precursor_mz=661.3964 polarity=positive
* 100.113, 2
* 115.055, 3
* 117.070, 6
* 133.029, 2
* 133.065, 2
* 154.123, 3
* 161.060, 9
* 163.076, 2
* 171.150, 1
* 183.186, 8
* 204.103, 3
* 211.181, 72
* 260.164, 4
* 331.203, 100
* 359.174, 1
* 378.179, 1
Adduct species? [2M+H]+. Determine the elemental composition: C19H26N2O3. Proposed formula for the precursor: C38H53N4O6+. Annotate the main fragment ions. 331.203 C19H27N2O3+, 260.164 C16H22NO2+, 161.060 C10H9O2+, 117.070 C9H9+, 115.055 C9H7+. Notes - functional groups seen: amide; lactam; benzene ring; piperazine. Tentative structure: C1(Oc2ccccc2C(=O)N2CCN(CC(C)C)C(=O)C2C)CC1. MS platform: Bruker timsTOF Pro 2. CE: stepped 20/40/60 eV. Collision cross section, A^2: 256.4.
